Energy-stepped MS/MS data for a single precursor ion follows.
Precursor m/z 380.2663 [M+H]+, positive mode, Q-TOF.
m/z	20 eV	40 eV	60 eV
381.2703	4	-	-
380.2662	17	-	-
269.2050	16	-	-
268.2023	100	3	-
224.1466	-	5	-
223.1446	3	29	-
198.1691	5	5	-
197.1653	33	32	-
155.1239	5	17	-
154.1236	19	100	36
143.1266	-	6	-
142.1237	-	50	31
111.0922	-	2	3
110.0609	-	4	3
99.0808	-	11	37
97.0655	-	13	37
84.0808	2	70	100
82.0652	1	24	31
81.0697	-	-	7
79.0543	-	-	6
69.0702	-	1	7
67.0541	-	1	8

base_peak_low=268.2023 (C14H26N3O2+); base_peak_high=84.0808 (C5H10N+)
Question: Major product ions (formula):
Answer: 268.2023 C14H26N3O2+; 223.1446 C12H19N2O2+; 197.1653 C11H21N2O+; 154.1236 C9H16NO+; 142.1237 C8H16NO+; 99.0808 C6H11O+; 97.0655 C6H9O+; 84.0808 C5H10N+
Question: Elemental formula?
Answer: C19H33N5O3
Question: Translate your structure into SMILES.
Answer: CCNC(=O)N1CCC(NC(c2nc(C(C)C)no2)C2CCOCC2)CC1
Question: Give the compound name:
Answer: N-ethyl-4-{[(oxan-4-yl)[3-(propan-2-yl)-1,2,4-oxadiazol-5-yl]methyl]amino}piperidine-1-carboxamide
